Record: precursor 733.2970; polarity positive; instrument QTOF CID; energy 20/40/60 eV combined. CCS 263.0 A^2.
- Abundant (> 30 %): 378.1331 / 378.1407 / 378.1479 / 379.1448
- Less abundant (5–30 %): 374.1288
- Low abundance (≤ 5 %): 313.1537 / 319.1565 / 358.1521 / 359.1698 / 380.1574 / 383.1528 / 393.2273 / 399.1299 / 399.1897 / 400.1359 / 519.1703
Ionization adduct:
[2M+Na]+
If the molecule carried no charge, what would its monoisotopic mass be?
355.1532
Anyone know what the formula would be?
C19H21N3O4
PRECURSOR_FORMULA:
C38H42N6NaO8+
What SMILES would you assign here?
Cc1c(C(=O)NC2COCC2Oc2cnn(C)c2)oc2c(C)cccc12
